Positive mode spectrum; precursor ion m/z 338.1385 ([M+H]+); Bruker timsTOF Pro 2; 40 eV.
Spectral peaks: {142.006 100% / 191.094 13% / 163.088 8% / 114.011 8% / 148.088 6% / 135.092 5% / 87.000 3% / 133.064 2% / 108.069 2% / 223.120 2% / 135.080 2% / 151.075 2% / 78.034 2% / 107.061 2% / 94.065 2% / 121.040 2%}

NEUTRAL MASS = 337.1306
PRECURSOR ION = C15H21ClN5O2+
FRAGMENTS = 191.094 C9H11N4O+; 148.088 C8H10N3+; 142.006 C6H5ClNO+; 135.092 C8H11N2+; 114.011 C5H5ClN+
FORMULA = C15H20ClN5O2
RDBE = 8
GROUPS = amide, methoxy, piperidine, aryl chloride
SMILES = COCc1n[nH]c(C2CCCCN2C(=O)c2cc(Cl)cn2C)n1
